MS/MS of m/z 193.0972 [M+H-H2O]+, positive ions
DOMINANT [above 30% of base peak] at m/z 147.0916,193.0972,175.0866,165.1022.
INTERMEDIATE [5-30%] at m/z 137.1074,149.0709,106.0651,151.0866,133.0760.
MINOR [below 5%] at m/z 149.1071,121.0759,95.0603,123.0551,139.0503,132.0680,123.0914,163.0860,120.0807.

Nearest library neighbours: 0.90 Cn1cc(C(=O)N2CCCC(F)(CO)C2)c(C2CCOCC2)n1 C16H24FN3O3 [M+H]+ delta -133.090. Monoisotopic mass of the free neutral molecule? 210.1004. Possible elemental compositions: C10H14N2O3 (+0.2 ppm), C8H16F2N2S (+1.2 ppm), C5H15ClN6O (+4.3 ppm). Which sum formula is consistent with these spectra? C10H14N2O3. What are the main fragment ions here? 175.0866 C10H11N2O+; 165.1022 C9H13N2O+; 151.0866 C8H11N2O+; 149.0709 C8H9N2O+; 147.0916 C9H11N2+; 137.1074 C8H13N2+; 133.0760 C8H9N2+; 106.0651 C7H8N+. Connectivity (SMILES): Cn1cc(C(=O)O)c(C2CCOCC2)n1. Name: 1-methyl-3-(oxan-4-yl)-1H-pyrazole-4-carboxylic acid. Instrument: Orbitrap ID-X. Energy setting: NCE 20%.
